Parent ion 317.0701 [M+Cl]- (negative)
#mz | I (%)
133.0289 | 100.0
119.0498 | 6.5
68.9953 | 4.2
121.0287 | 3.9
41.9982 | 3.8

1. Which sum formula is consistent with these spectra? C16H14N2O3
2. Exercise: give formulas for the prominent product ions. 133.0289 C8H5O2-, 119.0498 C8H7O-, 41.9982 CNO-
3. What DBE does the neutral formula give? 11
4. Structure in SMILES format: NC(=O)c1cccc(NC(=O)C2COc3ccccc32)c1
5. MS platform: Orbitrap ID-X
6. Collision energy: NCE 60
